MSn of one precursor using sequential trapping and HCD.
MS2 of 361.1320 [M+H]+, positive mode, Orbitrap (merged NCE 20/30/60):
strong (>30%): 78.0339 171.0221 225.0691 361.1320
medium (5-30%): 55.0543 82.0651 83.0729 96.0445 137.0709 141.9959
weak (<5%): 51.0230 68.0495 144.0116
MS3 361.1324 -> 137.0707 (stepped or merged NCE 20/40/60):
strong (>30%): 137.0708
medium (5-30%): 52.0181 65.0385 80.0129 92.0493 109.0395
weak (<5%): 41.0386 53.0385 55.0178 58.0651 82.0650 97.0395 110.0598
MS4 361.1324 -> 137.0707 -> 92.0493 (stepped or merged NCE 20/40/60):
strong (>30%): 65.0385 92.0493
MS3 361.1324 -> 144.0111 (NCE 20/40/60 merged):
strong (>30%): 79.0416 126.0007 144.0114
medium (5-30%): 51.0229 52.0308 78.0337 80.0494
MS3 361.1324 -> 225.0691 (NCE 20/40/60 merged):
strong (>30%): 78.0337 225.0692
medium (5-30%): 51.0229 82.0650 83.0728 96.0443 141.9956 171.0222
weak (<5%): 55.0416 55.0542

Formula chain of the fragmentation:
C17H21N4O3S+ -(C10H12N2O2S)-> C7H9N2O+ -(CH3NO)-> C6H6N+
C17H21N4O3S+ -(C12H15N3O)-> C5H6NO2S+
C17H21N4O3S+ -(C7H8N2O)-> C10H13N2O2S+
{"formula": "C17H20N4O3S", "smiles": "N1(S(=O)(=O)c2cccnc2)CCC(COc2ccc(C3CC3)nn2)C1"}
